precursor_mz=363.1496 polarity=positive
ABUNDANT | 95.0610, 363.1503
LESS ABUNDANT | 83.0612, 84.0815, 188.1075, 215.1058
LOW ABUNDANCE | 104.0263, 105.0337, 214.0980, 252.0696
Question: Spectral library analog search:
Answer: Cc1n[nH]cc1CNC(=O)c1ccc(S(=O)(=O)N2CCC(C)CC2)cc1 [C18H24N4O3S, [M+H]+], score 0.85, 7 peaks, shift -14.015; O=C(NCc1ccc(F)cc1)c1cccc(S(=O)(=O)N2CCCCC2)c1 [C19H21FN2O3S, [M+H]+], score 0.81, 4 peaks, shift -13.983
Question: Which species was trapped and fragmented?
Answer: [M+H]+
Question: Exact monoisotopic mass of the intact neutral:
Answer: 362.1413
Question: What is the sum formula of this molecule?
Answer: C17H22N4O3S
Question: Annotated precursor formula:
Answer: C17H23N4O3S+
Question: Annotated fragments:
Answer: 252.0696 C12H14NO3S+, 95.0610 C5H7N2+, 84.0815 C5H10N+, 83.0612 C4H7N2+
Question: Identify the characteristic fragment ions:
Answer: 84.0815 = tetrahydropyridinium (piperidine type)
Question: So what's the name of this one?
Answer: N-[(1-methyl-1H-pyrazol-5-yl)methyl]-4-(piperidine-1-sulfonyl)benzamide
Question: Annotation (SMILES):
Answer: Cn1nccc1CNC(=O)c1ccc(S(=O)(=O)N2CCCCC2)cc1
Question: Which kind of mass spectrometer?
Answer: Bruker timsTOF Pro 2
Question: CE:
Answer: 20/40/60 eV combined
Question: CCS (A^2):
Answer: 200.4
